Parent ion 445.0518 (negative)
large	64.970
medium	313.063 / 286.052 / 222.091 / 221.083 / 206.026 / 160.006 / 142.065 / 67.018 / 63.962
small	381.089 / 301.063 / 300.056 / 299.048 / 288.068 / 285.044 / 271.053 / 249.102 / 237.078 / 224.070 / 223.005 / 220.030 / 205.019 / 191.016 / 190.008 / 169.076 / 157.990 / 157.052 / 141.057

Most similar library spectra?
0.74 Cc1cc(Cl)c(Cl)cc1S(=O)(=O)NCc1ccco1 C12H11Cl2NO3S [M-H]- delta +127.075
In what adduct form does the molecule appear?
[M-H]-
Candidate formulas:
C22H20FO3PS2 (+3.4 ppm), C20H18N2O6S2 (-3.5 ppm), C16H24Cl2O8S (+4.9 ppm); 193 CHNOPSFCl formulas within 5 ppm
Provide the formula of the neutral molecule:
C20H18N2O6S2
Report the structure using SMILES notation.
O=S(=O)(NCc1ccco1)c1cccc2c(S(=O)(=O)NCc3ccco3)cccc12
Which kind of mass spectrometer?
Orbitrap ID-X
CE:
NCE 45%
